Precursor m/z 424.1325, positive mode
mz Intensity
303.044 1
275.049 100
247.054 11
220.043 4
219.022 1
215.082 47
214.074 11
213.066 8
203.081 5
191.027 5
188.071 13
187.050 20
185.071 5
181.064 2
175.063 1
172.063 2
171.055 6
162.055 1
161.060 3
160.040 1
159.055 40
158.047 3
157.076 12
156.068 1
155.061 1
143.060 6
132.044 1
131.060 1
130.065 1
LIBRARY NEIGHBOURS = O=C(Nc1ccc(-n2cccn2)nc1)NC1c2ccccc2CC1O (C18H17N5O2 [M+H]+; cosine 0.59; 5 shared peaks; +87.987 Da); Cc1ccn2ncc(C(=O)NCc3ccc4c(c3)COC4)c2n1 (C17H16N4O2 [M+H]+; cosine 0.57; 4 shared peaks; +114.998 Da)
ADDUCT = [M+H]+
CANDIDATE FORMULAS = C22H21N3O4S (-0.1 ppm), C17H24F2NO7P (-1.5 ppm), C13H20F6N5O2P (-1.6 ppm), C16H22N7O3PS (+2.3 ppm); 101 CHNOPSFCl formulas within 5 ppm
FORMULA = C22H21N3O4S
SMILES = Cc1ccc(NC(=O)CSc2nccn(-c3ccc4c(c3)OCCO4)c2=O)c(C)c1
INSTRUMENT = Orbitrap ID-X
COLLISION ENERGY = NCE 60
